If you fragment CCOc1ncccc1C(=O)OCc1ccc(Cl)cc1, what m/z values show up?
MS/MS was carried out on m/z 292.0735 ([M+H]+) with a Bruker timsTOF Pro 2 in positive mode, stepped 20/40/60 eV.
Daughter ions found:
high, above 30% of base peak at m/z 125.016.
mid, 5-30% at m/z 89.039, 99.000.
low, below 5% at m/z 90.046.
Ion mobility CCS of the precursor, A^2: 167.0
